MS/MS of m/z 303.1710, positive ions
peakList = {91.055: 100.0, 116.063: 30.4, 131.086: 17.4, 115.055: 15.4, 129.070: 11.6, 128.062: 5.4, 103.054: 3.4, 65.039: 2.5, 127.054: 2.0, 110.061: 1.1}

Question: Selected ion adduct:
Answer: [M+H]+
Question: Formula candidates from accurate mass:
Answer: C9H24ClFN6O2 (+1.3 ppm), C17H22N2O3 (+2.3 ppm), C12H22F4N2O2 (+6.6 ppm); 21 CHNOPSFCl formulas within 10 ppm
Question: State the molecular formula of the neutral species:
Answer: C17H22N2O3
Question: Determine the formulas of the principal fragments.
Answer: 131.086 C10H11+, 129.070 C10H9+, 116.063 C9H8+, 115.055 C9H7+, 91.055 C7H7+
Question: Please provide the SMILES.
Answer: Cc1ccccc1C1(C(=O)N2CCCC(O)(C(N)=O)C2)CC1
Question: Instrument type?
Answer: Bruker timsTOF Pro 2
Question: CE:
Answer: 60 eV
Question: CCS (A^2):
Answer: 167.9
